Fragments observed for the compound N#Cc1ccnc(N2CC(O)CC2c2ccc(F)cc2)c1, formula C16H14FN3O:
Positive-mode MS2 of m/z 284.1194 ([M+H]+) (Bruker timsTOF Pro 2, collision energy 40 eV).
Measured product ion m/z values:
#MZ | height
103.030 | 81
127.055 | 60
144.057 | 78
146.053 | 59
147.061 | 72
157.064 | 52
162.067 | 100
170.072 | 46
